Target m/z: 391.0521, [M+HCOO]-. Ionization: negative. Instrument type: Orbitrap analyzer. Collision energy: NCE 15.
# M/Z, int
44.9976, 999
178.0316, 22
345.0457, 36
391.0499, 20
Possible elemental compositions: C15H11FN4O3S (+0.9 ppm), C17H15ClN2O2S (-1.1 ppm), C14H10N4O7 (-3.0 ppm), C14H15FO7S (+4.8 ppm); 61 CHNOPSFCl formulas within 5 ppm. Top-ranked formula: C17H15ClN2O2S. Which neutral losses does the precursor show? CH2O2 (formic acid from the adduct) to 345.0457. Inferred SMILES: N(Cc1ccc(-c2ccsc2)o1)C(=O)NCc1ccc(Cl)cc1.
